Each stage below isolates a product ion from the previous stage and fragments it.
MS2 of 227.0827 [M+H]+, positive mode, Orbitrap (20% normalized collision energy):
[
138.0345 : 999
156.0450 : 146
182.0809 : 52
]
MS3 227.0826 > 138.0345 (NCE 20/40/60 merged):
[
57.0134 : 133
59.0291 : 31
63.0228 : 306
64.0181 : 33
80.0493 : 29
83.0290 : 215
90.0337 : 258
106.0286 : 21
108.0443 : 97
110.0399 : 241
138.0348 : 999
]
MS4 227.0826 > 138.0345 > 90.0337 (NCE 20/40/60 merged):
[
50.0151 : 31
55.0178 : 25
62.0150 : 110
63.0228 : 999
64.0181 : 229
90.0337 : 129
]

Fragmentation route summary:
C10H12FN2O3+ -(C3H7NO2)-> C7H5FNO+ -(CHFO)-> C6H4N+
Formula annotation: C10H11FN2O3. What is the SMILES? CCNC(=O)Nc1cccc(F)c1C(=O)O.
